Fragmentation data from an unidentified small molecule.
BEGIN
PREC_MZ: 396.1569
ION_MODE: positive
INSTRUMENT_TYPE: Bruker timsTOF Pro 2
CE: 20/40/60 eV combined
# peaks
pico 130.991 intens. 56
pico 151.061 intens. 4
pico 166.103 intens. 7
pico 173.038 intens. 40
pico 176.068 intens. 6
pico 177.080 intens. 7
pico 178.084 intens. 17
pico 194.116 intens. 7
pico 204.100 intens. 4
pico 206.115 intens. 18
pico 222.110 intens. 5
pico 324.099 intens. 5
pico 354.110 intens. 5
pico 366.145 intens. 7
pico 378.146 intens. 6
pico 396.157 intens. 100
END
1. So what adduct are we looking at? [M+H]+
2. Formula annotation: C16H24F3N3O3S
3. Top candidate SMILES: CC(C)n1cc(S(=O)(=O)N2CCC(C(F)(F)F)C3(CCOCC3)C2)cn1
